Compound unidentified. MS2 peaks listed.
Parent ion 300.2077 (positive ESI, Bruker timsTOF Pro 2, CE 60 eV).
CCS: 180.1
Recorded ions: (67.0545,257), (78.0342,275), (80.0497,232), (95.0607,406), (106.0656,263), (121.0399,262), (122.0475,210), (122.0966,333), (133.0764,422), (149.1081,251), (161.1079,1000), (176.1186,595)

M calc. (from [M+H]+): 300.2077 - 1.0073 = 299.2004 Da
With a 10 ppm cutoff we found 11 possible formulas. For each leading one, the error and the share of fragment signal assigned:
C18H25N3O +2.2 ppm, 100%
C16H30NO2P -3.3 ppm, 71%
C11H22FN9 +7.4 ppm, 94%
Best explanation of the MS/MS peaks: C18H25N3O (+2.2 ppm, RDBE 8).
Observed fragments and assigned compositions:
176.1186 C10H14N3+, loss of C8H12O
161.1079 C10H13N2+, loss of C8H13NO
133.0764 C8H9N2+, loss of C10H17NO
122.0966 C8H12N+, loss of C10H14N2O
121.0399 C6H5N2O+, loss of C12H21N
106.0656 C7H8N+, loss of C11H18N2O
95.0607 C5H7N2+, loss of C13H19NO
78.0342 C5H4N+, loss of C13H22N2O
67.0545 C5H7+, loss of C13H19N3O
Give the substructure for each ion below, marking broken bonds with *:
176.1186 *Nc1ccc(N2CCCCC2)cn1
161.1079 *c1ccc(N2CCCCC2)cn1
121.0399 *C(=O)Nc1ccc(*)cn1
95.0607 *Nc1ccc(*)cn1
Taken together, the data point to N1(c2ccc(NC(=O)C(C3CC3)C3CC3)nc2)CCCCC1 (C18H25N3O).
